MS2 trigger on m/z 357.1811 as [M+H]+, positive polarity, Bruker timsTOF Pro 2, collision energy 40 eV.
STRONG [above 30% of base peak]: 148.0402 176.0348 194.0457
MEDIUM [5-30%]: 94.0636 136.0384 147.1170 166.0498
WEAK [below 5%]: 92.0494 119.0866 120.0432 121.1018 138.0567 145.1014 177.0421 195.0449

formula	C20H24N2O4
smiles	Cc1cc(C)c(CCNC(=O)COC(=O)c2ccc(C)[nH]c2=O)c(C)c1
